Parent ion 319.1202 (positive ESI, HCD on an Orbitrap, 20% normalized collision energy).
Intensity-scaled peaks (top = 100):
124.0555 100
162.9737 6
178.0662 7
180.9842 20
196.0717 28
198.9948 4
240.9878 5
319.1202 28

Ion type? [M+H]+
Neutral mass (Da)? 318.1128
Molecular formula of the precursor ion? C15H16FN4O3+
Annotate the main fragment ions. 196.0717 C8H10N3O3+, 178.0662 C10H9FNO+, 124.0555 C7H7FN+
Can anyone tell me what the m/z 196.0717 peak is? C8H10N3O3+
Determine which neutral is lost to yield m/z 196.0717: C7H6FN
From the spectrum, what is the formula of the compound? C15H15FN4O3
Ring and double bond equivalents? 10
Present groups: amide, lactam, benzene ring, aryl fluoride
Identify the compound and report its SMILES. Cc1noc(CNC(=O)C2CC(=O)N(c3ccc(F)cc3)C2)n1
